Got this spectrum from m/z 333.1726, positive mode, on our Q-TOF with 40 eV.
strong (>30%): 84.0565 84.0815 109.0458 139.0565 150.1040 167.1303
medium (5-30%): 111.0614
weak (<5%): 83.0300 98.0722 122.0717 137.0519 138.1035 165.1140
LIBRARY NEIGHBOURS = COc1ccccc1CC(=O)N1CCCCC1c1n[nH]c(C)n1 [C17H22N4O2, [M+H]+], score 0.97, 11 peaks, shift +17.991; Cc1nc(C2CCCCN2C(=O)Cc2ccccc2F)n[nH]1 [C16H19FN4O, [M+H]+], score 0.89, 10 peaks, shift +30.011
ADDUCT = [M+H]+
FORMULA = C17H21FN4O2
NAME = 2-(5-fluoro-2-methoxyphenyl)-1-[2-(5-methyl-1H-1,2,4-triazol-3-yl)piperidin-1-yl]ethan-1-one
SMILES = COc1ccc(F)cc1CC(=O)N1CCCCC1c1n[nH]c(C)n1
